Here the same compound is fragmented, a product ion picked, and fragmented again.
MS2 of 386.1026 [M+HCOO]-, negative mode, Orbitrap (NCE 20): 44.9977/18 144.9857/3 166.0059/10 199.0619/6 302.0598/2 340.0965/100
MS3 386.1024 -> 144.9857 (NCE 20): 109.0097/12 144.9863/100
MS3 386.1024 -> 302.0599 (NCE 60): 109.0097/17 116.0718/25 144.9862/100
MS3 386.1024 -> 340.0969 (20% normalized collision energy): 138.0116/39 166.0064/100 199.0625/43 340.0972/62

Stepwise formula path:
C18H17ClN5O3- -(CH2O2)-> C17H15ClN5O-
Predicted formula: C17H16ClN5O. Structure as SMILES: c1ccc(CNC(=O)NCc2ccnc(-n3ccnc3)c2)cc1Cl.
